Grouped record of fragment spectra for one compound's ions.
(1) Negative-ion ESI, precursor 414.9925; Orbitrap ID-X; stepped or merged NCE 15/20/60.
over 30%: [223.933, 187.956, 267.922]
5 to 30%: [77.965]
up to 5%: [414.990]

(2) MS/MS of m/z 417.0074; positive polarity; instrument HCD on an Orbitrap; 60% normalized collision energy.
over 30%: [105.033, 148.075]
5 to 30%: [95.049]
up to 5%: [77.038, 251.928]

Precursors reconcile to 415.9998 from 414.9925 as [M-H]-; 416.0001 from 417.0074 as [M+H]+.
Q: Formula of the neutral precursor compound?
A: C16H14Cl2N2O5S
Q: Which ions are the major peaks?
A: from the [M+H]+ precursor, 148.075 C9H10NO+; 105.033 C7H5O+; 77.038 C6H5+
Q: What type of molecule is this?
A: Benzoic acids and derivatives
Q: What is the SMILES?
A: NS(=O)(=O)c1cc(C(=O)OCCNC(=O)c2ccccc2)c(Cl)cc1Cl
